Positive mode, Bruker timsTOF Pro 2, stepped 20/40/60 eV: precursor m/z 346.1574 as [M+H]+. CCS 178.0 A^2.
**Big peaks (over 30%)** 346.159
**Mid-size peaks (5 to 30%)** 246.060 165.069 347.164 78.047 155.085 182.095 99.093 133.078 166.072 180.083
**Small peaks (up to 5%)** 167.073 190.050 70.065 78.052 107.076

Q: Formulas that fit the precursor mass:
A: C11H26ClFN5O2P (+1.3 ppm), C18H23N3O2S (-2.8 ppm), C16H28NO3PS (-7.6 ppm); 58 CHNOPSFCl formulas within 10 ppm
Q: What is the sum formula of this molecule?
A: C18H23N3O2S
Q: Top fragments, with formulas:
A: 246.060 C13H12NO2S+, 99.093 C5H11N2+, 78.047 C6H6+, 70.065 C4H8N+
Q: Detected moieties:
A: tertiary amine; aniline nitrogen; sulfonamide; benzene ring; piperazine
Q: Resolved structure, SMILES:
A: O=S(=O)(Nc1cccc(CN2CCN(C)CC2)c1)c1ccccc1
Q: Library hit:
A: N-{3-[(4-methylpiperazin-1-yl)methyl]phenyl}benzenesulfonamide
